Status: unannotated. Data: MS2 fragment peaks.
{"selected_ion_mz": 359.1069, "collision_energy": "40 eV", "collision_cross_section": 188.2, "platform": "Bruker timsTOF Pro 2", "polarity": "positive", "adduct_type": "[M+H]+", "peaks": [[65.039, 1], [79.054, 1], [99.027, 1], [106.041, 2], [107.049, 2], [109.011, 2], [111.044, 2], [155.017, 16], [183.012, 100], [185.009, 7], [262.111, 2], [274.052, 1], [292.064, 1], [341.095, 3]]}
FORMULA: C18H18N2O4S
SMILES: CS(=O)(=O)c1cccc(C(=O)Nc2cccc(OCCCC#N)c2)c1
